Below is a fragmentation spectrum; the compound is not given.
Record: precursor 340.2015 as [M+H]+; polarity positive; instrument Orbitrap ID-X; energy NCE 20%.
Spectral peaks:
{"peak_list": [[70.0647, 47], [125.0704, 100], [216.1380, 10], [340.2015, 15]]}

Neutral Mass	339.1947
Precursor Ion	C20H26N3O2+
Fragments	216.1380 C14H18NO+, 125.0704 C6H9N2O+, 70.0647 C4H8N+
Diagnostic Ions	70.0647 = pyrrolinium (proline/pyrrolidine immonium)
Formula	C20H25N3O2
Rdbe	10
Groups	amide; benzene ring; pyrrolidine; pyrimidine
Name	1-{3-[(2,6-dimethylpyrimidin-4-yl)oxy]pyrrolidin-1-yl}-3-(3-methylphenyl)propan-1-one
Smiles	C(CC(=O)N1CCC(Oc2cc(C)nc(C)n2)C1)c1cccc(C)c1
